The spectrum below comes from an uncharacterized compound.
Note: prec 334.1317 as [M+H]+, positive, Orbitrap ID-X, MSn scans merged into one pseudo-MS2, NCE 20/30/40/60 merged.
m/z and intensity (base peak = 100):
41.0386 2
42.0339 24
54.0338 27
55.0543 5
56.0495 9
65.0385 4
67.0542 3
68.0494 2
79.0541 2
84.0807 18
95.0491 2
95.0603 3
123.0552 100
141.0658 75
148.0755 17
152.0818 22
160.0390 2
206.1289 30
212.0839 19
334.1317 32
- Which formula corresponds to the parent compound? C17H20ClN3O2
- Structure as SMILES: c1ccc(OC2CCN(C(=O)c3n[nH]c(C)c3C)CC2)c(Cl)c1
